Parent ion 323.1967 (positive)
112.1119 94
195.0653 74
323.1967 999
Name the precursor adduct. [M+H]+
Neutral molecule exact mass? 322.1893
Assigned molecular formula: C17H26N2O4
Assigned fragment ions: 195.0653 C10H11O4+; 112.1119 C7H14N+
Key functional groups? amide; methoxy; tertiary amine; benzene ring; pyrrolidine
SMILES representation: CCN1CCCC1CNC(=O)c1cc(OC)c(OC)c(OC)c1
Instrument: Orbitrap ID-X
CE: 20% (normalized)
